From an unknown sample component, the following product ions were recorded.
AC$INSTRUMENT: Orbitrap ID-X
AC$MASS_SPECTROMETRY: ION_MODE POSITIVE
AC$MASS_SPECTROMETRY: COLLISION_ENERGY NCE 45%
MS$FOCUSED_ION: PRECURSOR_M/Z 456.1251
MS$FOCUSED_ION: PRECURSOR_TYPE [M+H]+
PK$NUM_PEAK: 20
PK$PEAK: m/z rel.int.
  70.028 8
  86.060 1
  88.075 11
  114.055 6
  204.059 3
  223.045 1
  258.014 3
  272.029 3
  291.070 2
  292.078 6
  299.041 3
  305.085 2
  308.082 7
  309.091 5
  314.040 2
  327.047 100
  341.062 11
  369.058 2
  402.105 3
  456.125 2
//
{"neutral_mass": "455.1183", "fragments": "341.062 C17H14ClN4S+, 88.075 C4H10NO+, 70.028 C3H4NO+", "formula": "C22H22ClN5O2S", "smiles": "Cc1nnc2n1-c1sc(CCC(=O)N3CCOCC3)cc1C(c1ccccc1Cl)=NC2", "name": "Apafant"}
